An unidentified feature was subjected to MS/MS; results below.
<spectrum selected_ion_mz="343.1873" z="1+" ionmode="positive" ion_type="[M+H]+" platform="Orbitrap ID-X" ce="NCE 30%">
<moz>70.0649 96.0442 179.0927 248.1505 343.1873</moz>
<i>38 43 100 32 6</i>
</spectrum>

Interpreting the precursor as [M+H]+ gives M = 343.1873 - 1.0073, i.e. 342.1800 Da.
5 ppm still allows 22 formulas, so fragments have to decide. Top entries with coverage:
C17H30N2OS2 +0.2 ppm, 100%
C17H22N6O2 -1.2 ppm, 100%
C14H23FN6O3 -4.5 ppm, 100%
Rather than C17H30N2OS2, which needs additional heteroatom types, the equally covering C17H22N6O2 is selected (-1.2 ppm, RDBE 10).
Candidate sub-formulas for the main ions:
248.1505 C12H18N5O+, loss of C5H5NO
179.0927 C8H11N4O+, loss of C9H12N2O
96.0442 C5H6NO+, loss of C12H17N5O
70.0649 C4H8N+, loss of C13H15N5O2; pyrrolinium (proline/pyrrolidine immonium)
Fragment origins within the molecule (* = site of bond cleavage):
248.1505 *C1CCN(C(=O)NC2CCc3nc(C)nn3C2)C1
179.0927 *C(=O)NC1CCc2nc(C)nn2C1
96.0442 *Oc1ccncc1
70.0649 *C1CCN(*)C1
The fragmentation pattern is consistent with Cc1nc2n(n1)CC(NC(=O)N1CCC(Oc3ccncc3)C1)CC2, formula C17H22N6O2.
